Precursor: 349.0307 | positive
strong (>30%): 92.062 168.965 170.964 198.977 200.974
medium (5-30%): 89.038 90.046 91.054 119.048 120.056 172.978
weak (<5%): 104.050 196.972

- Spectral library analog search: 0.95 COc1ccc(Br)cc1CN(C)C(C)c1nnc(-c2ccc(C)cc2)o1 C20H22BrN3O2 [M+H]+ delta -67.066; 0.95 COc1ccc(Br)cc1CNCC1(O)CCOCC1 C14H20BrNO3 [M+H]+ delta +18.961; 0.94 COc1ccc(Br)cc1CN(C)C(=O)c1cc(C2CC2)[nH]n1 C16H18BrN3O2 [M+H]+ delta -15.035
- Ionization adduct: [M+H]+
- Which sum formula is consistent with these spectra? C14H13BrN4O2
- Marker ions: 91.054 = benzyl/tropylium
- Connectivity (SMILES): COc1ccc(Br)cc1Cn1cnc2c(cnn2C)c1=O
- Which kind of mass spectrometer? Bruker timsTOF Pro 2
- Which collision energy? 40 eV
- Collision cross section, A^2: 169.2
